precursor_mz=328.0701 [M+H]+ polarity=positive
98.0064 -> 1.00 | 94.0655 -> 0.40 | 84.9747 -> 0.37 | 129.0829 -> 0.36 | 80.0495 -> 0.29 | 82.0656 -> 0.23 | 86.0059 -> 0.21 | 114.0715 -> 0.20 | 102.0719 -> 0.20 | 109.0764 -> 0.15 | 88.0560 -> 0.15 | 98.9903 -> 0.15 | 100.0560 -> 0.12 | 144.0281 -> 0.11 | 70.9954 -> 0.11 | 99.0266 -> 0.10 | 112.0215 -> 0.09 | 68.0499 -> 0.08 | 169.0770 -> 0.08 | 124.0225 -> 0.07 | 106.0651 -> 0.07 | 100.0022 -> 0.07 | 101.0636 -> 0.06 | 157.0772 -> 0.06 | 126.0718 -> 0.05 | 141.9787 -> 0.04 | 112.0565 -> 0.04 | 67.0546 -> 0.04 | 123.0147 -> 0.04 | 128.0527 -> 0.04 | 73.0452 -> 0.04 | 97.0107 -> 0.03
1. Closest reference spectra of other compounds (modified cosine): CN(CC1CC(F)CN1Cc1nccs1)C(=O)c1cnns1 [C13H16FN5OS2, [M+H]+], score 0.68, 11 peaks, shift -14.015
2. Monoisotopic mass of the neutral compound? 327.0624
3. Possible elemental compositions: C7H17F3N3O4PS (-0.4 ppm), C8H17ClF3N3O3S (-0.9 ppm), C12H14FN5OS2 (+1.4 ppm), C10H15ClFN3O6 (-1.6 ppm), C9H10ClF4N7 (+1.8 ppm); 79 CHNOPSFCl formulas within 10 ppm
4. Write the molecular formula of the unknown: C12H14FN5OS2
5. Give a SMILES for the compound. O=C(NCC1CC(F)CN1Cc1nccs1)c1cnns1
6. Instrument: Bruker timsTOF Pro 2
7. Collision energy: 60 eV
8. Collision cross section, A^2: 168.6
